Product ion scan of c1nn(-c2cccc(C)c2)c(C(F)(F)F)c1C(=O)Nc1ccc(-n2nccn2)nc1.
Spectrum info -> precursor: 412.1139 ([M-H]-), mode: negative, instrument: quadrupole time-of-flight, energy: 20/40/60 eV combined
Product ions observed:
strong (>30%): 155.0612 [C10H7N2-] 225.0645 [C11H8F3N2-] 412.1135 [C19H13F3N7O-]
medium (5-30%): 106.0657 198.0534
weak (<5%): 178.0468 186.0415 [C8H4N5O-]
